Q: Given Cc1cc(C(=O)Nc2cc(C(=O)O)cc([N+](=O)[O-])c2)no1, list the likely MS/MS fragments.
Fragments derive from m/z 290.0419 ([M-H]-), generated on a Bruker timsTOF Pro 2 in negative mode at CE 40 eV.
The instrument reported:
{82.0303, 1.00} "C4H4NO-" | {133.0170, 0.50} "C7H3NO2-" | {137.0362, 0.21} "C6H5N2O2-" | {105.0224, 0.16} "C6H3NO-" | {107.0490, 0.03} | {145.0418, 0.03} | {158.0415, 0.03}
CCS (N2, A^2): 170.9
